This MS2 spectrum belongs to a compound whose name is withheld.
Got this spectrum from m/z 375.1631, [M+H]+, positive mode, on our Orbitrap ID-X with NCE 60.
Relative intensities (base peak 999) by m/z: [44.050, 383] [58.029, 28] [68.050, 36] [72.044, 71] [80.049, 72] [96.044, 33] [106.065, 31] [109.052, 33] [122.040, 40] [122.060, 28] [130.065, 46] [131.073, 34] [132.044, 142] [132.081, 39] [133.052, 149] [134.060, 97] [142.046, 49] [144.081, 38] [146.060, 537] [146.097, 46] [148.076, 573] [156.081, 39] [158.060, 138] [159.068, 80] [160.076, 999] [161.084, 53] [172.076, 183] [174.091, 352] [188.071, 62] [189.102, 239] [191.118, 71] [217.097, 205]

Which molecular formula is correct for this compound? C19H20F2N4O2. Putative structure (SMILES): CC(NC(=O)N1CC2CC(C1)c1cccc(=O)n1C2)c1c(F)cncc1F.
